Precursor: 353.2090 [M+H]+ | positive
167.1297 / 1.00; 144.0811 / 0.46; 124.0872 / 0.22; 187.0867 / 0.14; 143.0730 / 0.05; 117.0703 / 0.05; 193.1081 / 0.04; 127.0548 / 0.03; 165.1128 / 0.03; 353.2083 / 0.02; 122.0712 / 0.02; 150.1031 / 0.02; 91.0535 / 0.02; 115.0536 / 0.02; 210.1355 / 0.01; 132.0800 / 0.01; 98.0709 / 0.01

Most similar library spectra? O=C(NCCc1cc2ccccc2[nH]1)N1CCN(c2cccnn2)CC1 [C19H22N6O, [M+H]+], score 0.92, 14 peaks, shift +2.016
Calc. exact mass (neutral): 352.2012
Which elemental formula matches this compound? C19H24N6O
Exercise: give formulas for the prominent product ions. 187.0867 C11H11N2O+, 167.1297 C8H15N4+, 144.0811 C10H10N+, 143.0730 C10H9N+, 124.0872 C6H10N3+
Best-matching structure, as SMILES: Cc1cc(N2CCN(C(=O)NCCc3cc4ccccc4[nH]3)CC2)n[nH]1
Instrument: Bruker timsTOF Pro 2
Energy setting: stepped 20/40/60 eV
CCS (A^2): 177.9
